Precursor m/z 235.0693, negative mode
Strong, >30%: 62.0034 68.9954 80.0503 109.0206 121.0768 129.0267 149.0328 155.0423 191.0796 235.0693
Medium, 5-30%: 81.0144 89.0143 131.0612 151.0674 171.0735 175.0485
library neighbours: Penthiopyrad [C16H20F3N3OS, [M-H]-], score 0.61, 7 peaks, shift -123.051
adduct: [M-H]-
formula: C9H11F3N2O2
neutral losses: CO2 (carbon dioxide) to 191.0796
smiles: Cc1cn(C(C)(C)C(=O)O)nc1C(F)(F)F
instrument: Orbitrap ID-X, MSn scans merged into one pseudo-MS2
collision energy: stepped or merged NCE 20/30/40/60
